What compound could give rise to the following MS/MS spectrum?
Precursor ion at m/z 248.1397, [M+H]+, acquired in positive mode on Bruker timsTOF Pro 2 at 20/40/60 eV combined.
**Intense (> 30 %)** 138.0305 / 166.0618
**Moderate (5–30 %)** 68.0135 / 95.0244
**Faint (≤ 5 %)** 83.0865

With [M+H]+ as the ion type, we get M = 248.1397 - 1.0073 = 247.1324.
Accurate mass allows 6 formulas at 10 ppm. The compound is C13H17N3O2 (+1.4 ppm, 7 rings plus double bonds).
My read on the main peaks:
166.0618 C7H8N3O2+, loss of C6H10
138.0305 C5H4N3O2+, loss of C8H14
Substructures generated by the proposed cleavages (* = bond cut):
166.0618 *n1c(=O)c(C#N)cn(CC)c1=O
138.0305 *n1cc(C#N)c(=O)n(*)c1=O
We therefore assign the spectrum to CCn1cc(C#N)c(=O)n(CC2CCCC2)c1=O, a compound of formula C13H17N3O2.
